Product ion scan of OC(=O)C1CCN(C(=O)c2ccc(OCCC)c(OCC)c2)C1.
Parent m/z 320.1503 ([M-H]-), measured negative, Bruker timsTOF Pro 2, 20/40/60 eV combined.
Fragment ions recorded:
ABUNDANT: m/z 276.1605 / 320.1508
LESS ABUNDANT: m/z 107.0132 / 150.0688 / 163.0276 / 164.0351 / 192.0663 / 222.1133
Collision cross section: 192.7
